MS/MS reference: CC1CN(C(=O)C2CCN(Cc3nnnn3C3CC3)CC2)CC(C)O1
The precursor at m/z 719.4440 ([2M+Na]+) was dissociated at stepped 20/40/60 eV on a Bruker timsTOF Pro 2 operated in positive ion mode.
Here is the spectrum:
239.176/0.107
261.157/0.145
288.170/0.030
371.217/1.000
